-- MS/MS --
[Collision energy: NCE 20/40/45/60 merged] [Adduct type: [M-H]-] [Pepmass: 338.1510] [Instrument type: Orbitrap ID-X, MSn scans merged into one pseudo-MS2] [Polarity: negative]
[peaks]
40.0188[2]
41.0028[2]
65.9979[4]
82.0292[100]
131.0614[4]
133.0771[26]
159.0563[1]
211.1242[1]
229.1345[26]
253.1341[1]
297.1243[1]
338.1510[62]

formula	C19H21N3O3
smiles	O=C(Nc1ccc2c(c1)N(C(=O)C1CCCC1)CC2)c1cnoc1C
